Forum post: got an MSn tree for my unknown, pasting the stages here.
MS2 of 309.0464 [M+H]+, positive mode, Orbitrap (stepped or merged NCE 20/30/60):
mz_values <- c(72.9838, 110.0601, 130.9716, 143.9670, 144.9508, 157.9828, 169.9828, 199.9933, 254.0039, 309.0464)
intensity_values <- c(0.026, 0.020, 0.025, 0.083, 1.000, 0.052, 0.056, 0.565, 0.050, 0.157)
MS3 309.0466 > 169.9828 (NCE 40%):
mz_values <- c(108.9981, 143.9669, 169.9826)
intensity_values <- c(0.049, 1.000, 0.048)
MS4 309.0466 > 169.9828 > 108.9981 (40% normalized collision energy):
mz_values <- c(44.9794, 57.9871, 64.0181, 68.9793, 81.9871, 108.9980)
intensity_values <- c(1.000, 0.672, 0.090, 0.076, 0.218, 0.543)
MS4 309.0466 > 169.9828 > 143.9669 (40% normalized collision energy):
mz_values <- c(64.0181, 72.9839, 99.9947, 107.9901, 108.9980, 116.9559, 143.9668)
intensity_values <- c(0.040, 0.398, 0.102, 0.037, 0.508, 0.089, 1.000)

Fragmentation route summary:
C14H14ClN2O2S+ -(C7H9NO2)-> C7H5ClNS+ -(C2H2Cl)-> C5H3NS+
C14H14ClN2O2S+ -(C7H9NO2)-> C7H5ClNS+ -(C2H2)-> C5H3ClNS+
FORMULA: C14H13ClN2O2S
SMILES: Cc1cc(OC2CN(C(=O)c3ccc(Cl)s3)C2)ccn1
NAME: 4-{[1-(5-chlorothiophene-2-carbonyl)azetidin-3-yl]oxy}-2-methylpyridine
